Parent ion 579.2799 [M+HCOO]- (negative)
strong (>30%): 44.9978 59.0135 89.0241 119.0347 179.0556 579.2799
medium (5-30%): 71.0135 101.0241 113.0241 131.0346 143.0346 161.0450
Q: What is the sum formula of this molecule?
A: C29H42O9
Q: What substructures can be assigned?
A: lactone, alcohol, glycoside, steroid-type tetracycle
Q: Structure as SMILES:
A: C1=C2CC(OC3OC(CO)C(O)C(O)C3O)CCC2(C)C2CCC3(C)C(C4=CC(=O)OC4)CCC3(O)C2C1
Q: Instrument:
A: Orbitrap ID-X
Q: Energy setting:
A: NCE 20%
